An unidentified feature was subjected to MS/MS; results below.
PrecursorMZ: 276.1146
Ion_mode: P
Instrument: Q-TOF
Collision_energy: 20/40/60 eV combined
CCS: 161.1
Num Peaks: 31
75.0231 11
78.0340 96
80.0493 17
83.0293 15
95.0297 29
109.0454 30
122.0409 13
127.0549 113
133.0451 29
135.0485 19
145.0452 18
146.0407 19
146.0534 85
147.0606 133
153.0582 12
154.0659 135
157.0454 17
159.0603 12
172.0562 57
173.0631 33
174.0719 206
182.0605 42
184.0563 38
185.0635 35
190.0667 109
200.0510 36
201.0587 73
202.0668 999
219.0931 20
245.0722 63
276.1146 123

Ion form [M+H]+; neutral M computed as 276.1146 - 1.0073 = 275.1073.
There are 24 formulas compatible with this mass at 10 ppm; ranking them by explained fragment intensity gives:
C14H14FN3O2 +1.2 ppm, 100%
C7H11F2N9O +6.8 ppm, 98%
C9H17N5O3S +7.7 ppm, 76%
Tie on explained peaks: C14H14FN3O2 vs C7H11F2N9O. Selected C14H14FN3O2 at +1.2 ppm, RDBE 9.
The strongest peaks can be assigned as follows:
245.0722 C13H10FN2O2+, loss of methylamine (CH5N)
202.0668 C12H9FNO+, loss of C2H6N2O
201.0587 C12H8FNO+, loss of C2H7N2O
190.0667 C11H9FNO+, loss of C3H6N2O
174.0719 C11H9FN+, loss of C3H6N2O2
172.0562 C11H7FN+, loss of C3H8N2O2
78.0340 C5H4N+, loss of C9H11FN2O2
Substructure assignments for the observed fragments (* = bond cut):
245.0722 *C(=O)NCc1cccnc1Oc1cccc(F)c1
202.0668 *Cc1cccnc1Oc1cccc(F)c1
201.0587 *Cc1cccnc1Oc1cccc(F)c1
190.0667 *c1cccnc1Oc1cccc(F)c1
Final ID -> CNC(=O)NCc1cccnc1Oc1cccc(F)c1 | C14H14FN3O2
